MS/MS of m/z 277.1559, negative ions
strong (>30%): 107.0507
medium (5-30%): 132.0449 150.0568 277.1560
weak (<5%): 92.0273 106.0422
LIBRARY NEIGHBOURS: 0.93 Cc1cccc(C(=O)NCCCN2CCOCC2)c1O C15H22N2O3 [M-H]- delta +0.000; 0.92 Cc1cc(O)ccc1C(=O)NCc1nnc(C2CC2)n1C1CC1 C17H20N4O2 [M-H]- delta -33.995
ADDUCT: [M-H]-
NEUTRAL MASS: 278.1630
FORMULA: C15H22N2O3
RDBE: 6
GROUPS: amide, phenol, tertiary amine, benzene ring, morpholine
SMILES: Cc1ccc(C(=O)NCCCN2CCOCC2)c(O)c1
INSTRUMENT: Bruker timsTOF Pro 2
COLLISION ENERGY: 40 eV
CCS: 172.0
